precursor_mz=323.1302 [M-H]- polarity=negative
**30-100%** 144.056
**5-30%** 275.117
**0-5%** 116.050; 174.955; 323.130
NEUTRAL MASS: 324.1386
CANDIDATE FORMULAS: C8H15F3N10O (-2.4 ppm), C14H22F2O6 (-3.0 ppm), C18H17FN4O (-3.6 ppm); 23 CHNOPSFCl formulas within 5 ppm
FORMULA: C18H17FN4O
PRECURSOR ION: C18H16FN4O-
FRAGMENTS: 144.056 C8H6N3-, 116.050 C8H6N-
SMILES: Cc1cccc(C(=O)NCCn2cc(-c3ccccc3)nn2)c1F
INSTRUMENT: Orbitrap ID-X
COLLISION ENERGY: NCE 20%
